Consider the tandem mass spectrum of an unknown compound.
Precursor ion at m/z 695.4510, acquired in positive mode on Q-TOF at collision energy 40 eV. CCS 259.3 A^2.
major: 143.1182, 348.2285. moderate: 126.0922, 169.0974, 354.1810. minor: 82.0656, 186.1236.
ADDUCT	[2M+H]+
FORMULA	C19H29N3O3
NAME	4-(carbamoylmethyl)-N-[4-(4-methoxyphenyl)butan-2-yl]piperidine-1-carboxamide
SMILES	COc1ccc(CCC(C)NC(=O)N2CCC(CC(N)=O)CC2)cc1
